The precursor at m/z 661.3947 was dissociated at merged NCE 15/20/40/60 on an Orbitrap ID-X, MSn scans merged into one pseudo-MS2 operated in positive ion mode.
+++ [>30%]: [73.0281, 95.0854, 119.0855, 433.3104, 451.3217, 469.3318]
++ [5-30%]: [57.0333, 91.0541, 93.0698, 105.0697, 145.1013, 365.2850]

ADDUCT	[M+H]+
FORMULA	C37H56O10
FRAGMENTS	451.3217 C30H43O3+, 433.3104 C30H41O2+, 119.0855 C9H11+, 95.0854 C7H11+, 73.0281 C3H5O2+
CLASS	Lipids and lipid-like molecules > Steroids and steroid derivatives > Cycloartanols and derivatives
NP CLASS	Terpenoids > Triterpenoids > Cycloartane triterpenoids
SMILES	CC(=O)OC1CC23CC24CCC(OC2OCC(O)C(O)C2O)C(C)(C)C4CCC3C2(C)CC3OC4(CC(C)C3C12C)OCC1(C)OC14
MAIN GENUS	Actaea
